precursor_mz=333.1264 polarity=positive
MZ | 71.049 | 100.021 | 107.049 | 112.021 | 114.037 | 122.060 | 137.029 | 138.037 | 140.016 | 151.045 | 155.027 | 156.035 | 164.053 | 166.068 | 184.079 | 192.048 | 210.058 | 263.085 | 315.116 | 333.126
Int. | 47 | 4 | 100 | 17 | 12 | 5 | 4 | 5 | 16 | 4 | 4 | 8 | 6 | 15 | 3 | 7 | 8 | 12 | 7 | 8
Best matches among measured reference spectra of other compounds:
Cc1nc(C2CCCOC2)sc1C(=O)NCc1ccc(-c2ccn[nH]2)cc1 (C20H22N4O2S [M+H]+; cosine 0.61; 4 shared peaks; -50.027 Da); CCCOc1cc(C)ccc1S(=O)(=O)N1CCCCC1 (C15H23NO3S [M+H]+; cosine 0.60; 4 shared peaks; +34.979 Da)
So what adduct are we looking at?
[M+H]+
So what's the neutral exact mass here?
332.1195
Write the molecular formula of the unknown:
C17H20N2O3S
What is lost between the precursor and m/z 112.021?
C12H15NO3
Functional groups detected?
amide, phenol, benzene ring, thiazole
Identify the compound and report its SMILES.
Cc1nc(C2CCCOC2)sc1C(=O)NCc1cccc(O)c1
Instrument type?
Orbitrap ID-X
Which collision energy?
45% (normalized)
